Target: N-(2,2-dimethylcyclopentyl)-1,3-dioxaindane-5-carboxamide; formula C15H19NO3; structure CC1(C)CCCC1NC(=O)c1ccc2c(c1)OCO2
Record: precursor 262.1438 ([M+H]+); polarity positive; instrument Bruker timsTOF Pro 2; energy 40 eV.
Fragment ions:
149.0241 | 999 C8H5O3+
93.0344 | 988 C6H5O+
123.0451 | 889 C7H7O2+
95.0502 | 472 C6H7O+
166.0509 | 324 C8H8NO3+
121.0295 | 214 C7H5O2+
77.0399 | 140 C6H5+
97.1020 | 83 C7H13+
